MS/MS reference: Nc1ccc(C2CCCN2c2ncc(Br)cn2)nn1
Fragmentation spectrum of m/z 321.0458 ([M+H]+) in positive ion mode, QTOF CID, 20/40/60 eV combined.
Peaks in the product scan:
77.039[30]; 94.065[30]; 96.056[51] C4H6N3+; 104.050[38] C7H6N+; 106.053[29] C6H6N2+; 107.048[53] C5H5N3+; 119.060[50] C7H7N2+; 121.076[44] C7H9N2+; 131.061[99] C8H7N2+; 133.064[394] C7H7N3+; 136.087[232] C7H10N3+; 146.072[134] C8H8N3+; 148.087[1000] C8H10N3+; 156.940[43] C4H2BrN2+; 185.966[132] C5H5BrN3+; 225.997[99] C8H9BrN3+; 321.047[358] C12H14BrN6+
CCS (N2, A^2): 163.4
